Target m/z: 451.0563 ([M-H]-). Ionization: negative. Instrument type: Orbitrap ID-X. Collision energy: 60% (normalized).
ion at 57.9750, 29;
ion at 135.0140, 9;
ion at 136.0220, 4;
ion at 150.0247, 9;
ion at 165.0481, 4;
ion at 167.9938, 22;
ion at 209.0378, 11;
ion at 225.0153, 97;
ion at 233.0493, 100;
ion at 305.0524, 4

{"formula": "C18H20N4O4S3", "fragments": "225.0153 C9H9N2OS2-, 209.0378 C9H9N2O2S-, 165.0481 C8H9N2S-, 150.0247 C7H6N2S-, 57.9750 CNS-", "smiles": "C(C(=O)OCC)c1csc(NC(=O)CSc2nc3sc(C)c(C)c3c(=O)n2C)n1"}
